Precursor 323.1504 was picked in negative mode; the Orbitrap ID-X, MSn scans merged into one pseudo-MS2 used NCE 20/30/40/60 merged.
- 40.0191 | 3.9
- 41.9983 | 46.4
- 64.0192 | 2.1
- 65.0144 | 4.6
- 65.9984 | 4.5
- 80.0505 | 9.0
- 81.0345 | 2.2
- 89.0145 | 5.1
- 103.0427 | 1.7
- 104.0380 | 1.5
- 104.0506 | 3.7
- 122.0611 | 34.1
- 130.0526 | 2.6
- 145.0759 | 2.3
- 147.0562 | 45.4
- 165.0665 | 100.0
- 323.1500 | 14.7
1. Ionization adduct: [M-H]-
2. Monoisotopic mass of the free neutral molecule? 324.1586
3. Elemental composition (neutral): C18H20N4O2
4. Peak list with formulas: 165.0665 C8H9N2O2-, 147.0562 C8H7N2O-, 41.9983 CNO-
5. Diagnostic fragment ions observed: 41.9983 = cyanate
6. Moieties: amide; benzene ring; pyridine; imidazole
7. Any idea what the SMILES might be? Cc1cc(C)c(C(=O)NCCc2nc3ccccc3n2C)c(=O)[nH]1
